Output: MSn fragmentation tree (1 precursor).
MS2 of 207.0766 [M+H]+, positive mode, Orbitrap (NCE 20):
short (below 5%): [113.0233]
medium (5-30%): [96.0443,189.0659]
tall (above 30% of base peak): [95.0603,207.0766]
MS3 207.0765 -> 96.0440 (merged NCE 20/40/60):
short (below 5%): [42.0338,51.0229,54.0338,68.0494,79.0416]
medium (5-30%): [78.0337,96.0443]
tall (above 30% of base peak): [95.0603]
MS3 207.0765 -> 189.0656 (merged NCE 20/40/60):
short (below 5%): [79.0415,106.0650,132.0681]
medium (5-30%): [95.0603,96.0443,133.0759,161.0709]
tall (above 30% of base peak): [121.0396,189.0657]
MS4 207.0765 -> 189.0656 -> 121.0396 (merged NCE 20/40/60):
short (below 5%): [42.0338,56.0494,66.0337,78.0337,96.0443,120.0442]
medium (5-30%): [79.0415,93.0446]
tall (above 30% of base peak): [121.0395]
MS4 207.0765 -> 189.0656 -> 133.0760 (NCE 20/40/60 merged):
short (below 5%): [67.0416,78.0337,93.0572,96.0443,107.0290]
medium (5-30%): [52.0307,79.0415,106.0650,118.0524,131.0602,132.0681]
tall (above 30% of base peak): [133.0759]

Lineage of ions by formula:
C10H11N2O3+ -(C5H5NO2)-> C5H6NO+
C10H11N2O3+ -(H2O)-> C10H9N2O2+ -(C4H4O)-> C6H5N2O+
C10H11N2O3+ -(H2O)-> C10H9N2O2+ -(C2O2)-> C8H9N2+
{"formula": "C10H10N2O3", "smiles": "C(=O)(Nc1ccncc1)C1CC1C(=O)O"}
